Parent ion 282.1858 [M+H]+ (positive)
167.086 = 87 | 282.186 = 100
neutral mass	281.1780
candidate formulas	C19H23NO (+2.0 ppm), C16H24FNO2 (-2.1 ppm), C9H21F2N7O (+3.4 ppm), C11H27N3O3S (+4.3 ppm), C9H24FN7S (-4.5 ppm); 6 CHNOPSFCl formulas within 5 ppm
formula	C19H23NO
smiles	CN1CCC(OC(c2ccccc2)c2ccccc2)CC1
name	diphenylpyraline
instrument	Orbitrap ID-X
collision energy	NCE 15
